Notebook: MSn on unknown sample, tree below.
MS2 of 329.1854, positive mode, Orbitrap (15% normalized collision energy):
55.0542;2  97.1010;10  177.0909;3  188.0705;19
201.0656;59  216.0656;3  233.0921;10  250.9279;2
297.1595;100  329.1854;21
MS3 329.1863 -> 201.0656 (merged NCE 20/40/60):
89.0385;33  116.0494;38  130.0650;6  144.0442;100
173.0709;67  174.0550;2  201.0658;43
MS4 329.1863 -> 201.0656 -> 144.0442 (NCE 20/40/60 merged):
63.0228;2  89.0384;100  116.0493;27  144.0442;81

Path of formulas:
C19H25N2O3+ -(C8H16O)-> C11H9N2O2+ -(C2H3NO)-> C9H6NO+
Adduct	[M+H]+
Formula	C19H24N2O3
Smiles	O=C(Cn1cc(C(=O)OC)c2ccccc21)NC1CCCCCC1
